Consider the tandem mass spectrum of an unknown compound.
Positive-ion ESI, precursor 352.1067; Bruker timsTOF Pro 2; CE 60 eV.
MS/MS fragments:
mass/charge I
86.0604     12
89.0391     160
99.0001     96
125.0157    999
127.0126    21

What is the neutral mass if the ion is [M+H]+? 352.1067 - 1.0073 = 351.0994 Da.
Elemental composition C16H18ClN3O4 (+2.4 ppm, RDBE 9), picked from 97 formulas within 10 ppm.
Formulas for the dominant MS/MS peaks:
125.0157 C7H6Cl+, loss of C9H13N3O4; chlorobenzyl
89.0391 C7H5+, loss of C9H14ClN3O4
Our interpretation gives 2-[(2-chlorophenyl)methoxy]-1-[(2R,4S)-4-hydroxy-2-(3-methyl-1,2,4-oxadiazol-5-yl)pyrrolidin-1-yl]ethan-1-one (C16H18ClN3O4): Cc1noc(C2CC(O)CN2C(=O)COCc2ccccc2Cl)n1
Mirror-image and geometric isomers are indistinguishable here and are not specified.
